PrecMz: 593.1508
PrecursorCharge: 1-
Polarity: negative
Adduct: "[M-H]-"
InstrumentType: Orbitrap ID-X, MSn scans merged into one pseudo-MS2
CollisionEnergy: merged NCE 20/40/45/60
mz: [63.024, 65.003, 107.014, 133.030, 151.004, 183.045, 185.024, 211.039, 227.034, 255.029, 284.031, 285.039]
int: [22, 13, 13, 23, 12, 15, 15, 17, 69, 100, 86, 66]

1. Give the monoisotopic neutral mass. 594.1585
2. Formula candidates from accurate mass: C26H37Cl2F5OS2 (-0.4 ppm), C27H30O15 (-0.7 ppm), C22H33Cl2F4N4O4P (+4.7 ppm); 455 CHNOPSFCl formulas within 5 ppm
3. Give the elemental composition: C27H30O15
4. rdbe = 13
